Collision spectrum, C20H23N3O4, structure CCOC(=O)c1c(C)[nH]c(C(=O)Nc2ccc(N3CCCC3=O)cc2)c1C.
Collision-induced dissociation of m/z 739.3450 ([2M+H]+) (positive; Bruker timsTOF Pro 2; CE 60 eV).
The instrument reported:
mz,Abundance,Annotation
148.0400,100,C8H6NO2+
177.1029,12,C10H13N2O+
194.0812,5,C10H12NO3+
324.1348,57,C18H18N3O3+
CCS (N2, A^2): 273.4
